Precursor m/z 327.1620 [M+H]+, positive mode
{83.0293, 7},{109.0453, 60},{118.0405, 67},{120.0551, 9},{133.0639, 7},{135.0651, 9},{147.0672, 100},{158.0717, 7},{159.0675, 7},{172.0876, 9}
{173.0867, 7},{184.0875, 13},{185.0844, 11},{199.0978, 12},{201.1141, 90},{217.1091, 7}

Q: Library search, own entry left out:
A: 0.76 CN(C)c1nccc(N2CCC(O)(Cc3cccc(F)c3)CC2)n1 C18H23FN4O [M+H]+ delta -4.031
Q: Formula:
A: C18H19FN4O
Q: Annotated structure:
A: OCC1(Cc2ccc(F)cc2)CCN(c2ncnc3[nH]ccc23)C1
Q: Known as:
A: {3-[(4-fluorophenyl)methyl]-1-{7H-pyrrolo[2,3-d]pyrimidin-4-yl}pyrrolidin-3-yl}methanol
Q: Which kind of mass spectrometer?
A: Bruker timsTOF Pro 2
Q: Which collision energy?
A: 60 eV
Q: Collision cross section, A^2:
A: 172.4
